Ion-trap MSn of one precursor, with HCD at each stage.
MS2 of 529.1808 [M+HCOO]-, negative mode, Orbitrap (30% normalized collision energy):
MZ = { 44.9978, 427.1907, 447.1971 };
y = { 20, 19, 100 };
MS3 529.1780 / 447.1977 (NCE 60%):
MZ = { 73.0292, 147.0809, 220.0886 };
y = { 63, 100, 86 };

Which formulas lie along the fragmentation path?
C26H32ClF2O7-, minus CH3ClO2 gives C25H29F2O5-
{"formula": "C25H31ClF2O5", "name": "Halobetasol propionate", "smiles": "CCC(=O)OC1(C(=O)CCl)C(C)CC2C3CC(F)C4=CC(=O)C=CC4(C)C3(F)C(O)CC21C"}
